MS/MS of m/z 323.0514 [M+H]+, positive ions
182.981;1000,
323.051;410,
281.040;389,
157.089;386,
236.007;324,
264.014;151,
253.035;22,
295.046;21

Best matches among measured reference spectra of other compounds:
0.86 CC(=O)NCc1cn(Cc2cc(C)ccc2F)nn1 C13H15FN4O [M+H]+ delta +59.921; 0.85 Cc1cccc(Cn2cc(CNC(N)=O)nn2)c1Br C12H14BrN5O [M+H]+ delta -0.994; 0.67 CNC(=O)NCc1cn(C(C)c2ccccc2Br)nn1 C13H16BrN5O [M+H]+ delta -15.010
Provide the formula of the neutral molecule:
C13H15BrN4O
Neutral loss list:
C2H2O (ketene) to 281.040
Putative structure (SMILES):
CC(=O)NCc1cn(Cc2cccc(C)c2Br)nn1
Which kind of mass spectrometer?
Bruker timsTOF Pro 2
Which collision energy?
20 eV
